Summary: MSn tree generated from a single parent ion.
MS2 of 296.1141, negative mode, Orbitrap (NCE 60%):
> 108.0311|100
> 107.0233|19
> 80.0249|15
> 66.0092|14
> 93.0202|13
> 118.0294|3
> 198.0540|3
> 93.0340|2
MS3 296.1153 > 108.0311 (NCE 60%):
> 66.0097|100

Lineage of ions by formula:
C15H14N5O2- -(C12H12O2)-> C3H2N5-
1. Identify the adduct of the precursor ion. [M-H]-
2. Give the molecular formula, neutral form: C15H15N5O2
3. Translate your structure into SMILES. c1ccc2c(c1)OC(C)(C)CC2c1nc(-c2ncn[nH]2)no1
